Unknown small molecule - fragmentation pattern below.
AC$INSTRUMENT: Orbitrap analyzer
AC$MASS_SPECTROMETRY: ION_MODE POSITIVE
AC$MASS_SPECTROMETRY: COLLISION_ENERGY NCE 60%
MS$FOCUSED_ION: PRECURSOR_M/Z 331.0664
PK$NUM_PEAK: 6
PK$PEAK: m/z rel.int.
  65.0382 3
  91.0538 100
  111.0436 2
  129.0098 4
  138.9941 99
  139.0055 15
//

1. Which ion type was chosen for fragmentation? [M+H]+
2. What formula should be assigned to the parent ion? C17H16ClN2OS+
3. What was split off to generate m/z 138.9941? C10H12N2S
4. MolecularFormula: C17H15ClN2OS
5. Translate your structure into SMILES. O=C(c1ccccc1Cl)N1CCN=C1SCc1ccccc1
